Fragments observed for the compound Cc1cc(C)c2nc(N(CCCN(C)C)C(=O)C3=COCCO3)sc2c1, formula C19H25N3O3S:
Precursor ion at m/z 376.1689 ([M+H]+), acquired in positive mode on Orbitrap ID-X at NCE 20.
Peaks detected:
m/z | 84.0806 | 86.0962 | 113.0232 | 219.0951 | 331.1109 | 376.1685
norm. int. | 5 | 28 | 3 | 10 | 53 | 100
